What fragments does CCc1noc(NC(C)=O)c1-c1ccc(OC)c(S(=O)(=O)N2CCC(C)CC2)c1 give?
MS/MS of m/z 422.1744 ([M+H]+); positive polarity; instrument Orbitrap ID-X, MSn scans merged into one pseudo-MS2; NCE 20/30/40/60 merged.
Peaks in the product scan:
{"mass": [422.1736,98.0962,162.0548,363.1366,56.0493,335.1056,298.1107,367.1313], "abundance": [100.0,67.8,38.8,34.9,26.6,21.7,21.2,20.9], "assignment": ["C20H28N3O5S+","C6H12N+","","C18H23N2O4S+","C3H6N+","C16H19N2O4S+","",""]}
